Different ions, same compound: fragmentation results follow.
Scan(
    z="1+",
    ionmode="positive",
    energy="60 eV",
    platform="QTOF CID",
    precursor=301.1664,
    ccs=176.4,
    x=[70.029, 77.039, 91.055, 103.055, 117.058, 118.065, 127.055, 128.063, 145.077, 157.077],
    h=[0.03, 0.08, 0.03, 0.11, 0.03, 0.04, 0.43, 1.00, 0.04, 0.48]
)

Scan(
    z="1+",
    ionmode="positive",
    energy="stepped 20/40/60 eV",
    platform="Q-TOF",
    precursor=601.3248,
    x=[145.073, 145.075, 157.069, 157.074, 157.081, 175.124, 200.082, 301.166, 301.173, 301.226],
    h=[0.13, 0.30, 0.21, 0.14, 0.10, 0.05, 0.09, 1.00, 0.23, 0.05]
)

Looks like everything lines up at 300.1591 from 301.1664 as [M+H]+, 300.1588 from 601.3248 as [2M+H]+ neutral.
FORMULA	C16H20N4O2
FRAGMENTS	from the [M+H]+ precursor, 157.077 C10H9N2+, 145.077 C9H9N2+, 118.065 C8H8N+, 91.055 C7H7+, 77.039 C6H5+
SMILES	CC1COCCN1C(=O)NCc1ccc(-c2ccn[nH]2)cc1
NAME	3-methyl-N-{[4-(1H-pyrazol-5-yl)phenyl]methyl}morpholine-4-carboxamide
